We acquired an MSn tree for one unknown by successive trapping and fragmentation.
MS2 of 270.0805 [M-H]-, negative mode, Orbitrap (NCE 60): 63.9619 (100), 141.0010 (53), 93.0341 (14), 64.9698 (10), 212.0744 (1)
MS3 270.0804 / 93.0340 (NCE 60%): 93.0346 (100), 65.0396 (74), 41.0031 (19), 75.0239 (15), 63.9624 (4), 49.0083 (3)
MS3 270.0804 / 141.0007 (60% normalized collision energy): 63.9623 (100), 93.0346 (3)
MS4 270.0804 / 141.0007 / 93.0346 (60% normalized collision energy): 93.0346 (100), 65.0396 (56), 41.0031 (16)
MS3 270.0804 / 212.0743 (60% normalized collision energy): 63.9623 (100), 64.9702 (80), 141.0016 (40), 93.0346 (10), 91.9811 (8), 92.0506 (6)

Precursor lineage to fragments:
C12H16NO4S-, minus C6H11NO3S gives C6H5O-
C12H16NO4S-, minus C6H11NO2 gives C6H5O2S-, minus OS gives C6H5O-
C12H16NO4S-, minus C2H2O2 gives C10H14NO2S-
1. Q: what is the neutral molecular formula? C12H17NO4S
2. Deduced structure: CC(C)CN(CC(=O)O)S(=O)(=O)c1ccccc1
